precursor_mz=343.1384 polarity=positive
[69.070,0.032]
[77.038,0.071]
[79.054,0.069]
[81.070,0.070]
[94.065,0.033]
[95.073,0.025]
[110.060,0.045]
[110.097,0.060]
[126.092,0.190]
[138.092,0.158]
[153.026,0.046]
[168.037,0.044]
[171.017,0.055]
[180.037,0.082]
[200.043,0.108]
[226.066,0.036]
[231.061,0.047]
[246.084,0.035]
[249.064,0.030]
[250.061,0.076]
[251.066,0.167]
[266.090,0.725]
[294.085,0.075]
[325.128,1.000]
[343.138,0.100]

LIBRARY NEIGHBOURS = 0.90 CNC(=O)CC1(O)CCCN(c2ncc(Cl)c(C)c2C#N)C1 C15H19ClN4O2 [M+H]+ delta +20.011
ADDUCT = [M+H]+
NEUTRAL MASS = 342.1304
FORMULA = C15H17F3N4O2
GROUPS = amide, alcohol, nitrile, pyridine, piperidine, trifluoromethyl
NAME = 2-{1-[3-cyano-6-(trifluoromethyl)pyridin-2-yl]-3-hydroxypiperidin-3-yl}-N-methylacetamide
SMILES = CNC(=O)CC1(O)CCCN(c2nc(C(F)(F)F)ccc2C#N)C1
INSTRUMENT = Bruker timsTOF Pro 2
COLLISION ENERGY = stepped 20/40/60 eV
CCS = 171.0
